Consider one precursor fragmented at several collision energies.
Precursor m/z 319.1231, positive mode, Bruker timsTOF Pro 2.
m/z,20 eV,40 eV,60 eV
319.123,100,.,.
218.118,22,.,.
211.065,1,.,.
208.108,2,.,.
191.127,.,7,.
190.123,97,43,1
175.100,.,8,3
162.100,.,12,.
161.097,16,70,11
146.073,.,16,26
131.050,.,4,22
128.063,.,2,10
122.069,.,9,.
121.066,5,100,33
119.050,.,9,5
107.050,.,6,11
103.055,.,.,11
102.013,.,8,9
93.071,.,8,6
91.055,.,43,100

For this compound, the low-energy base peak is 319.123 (C15H19N4O2S+) and the high-energy base peak is 91.055 (C7H7+).
ADDUCT: [M+H]+
FRAGMENTS: 218.118 C13H16NO2+, 190.123 C12H16NO+, 161.097 C11H13O+, 131.050 C9H7O+, 121.066 C8H9O+, 107.050 C7H7O+, 103.055 C8H7+, 91.055 C7H7+
FORMULA: C15H18N4O2S
SMILES: COc1ccccc1C1CCCN1CC(=O)Nc1nncs1
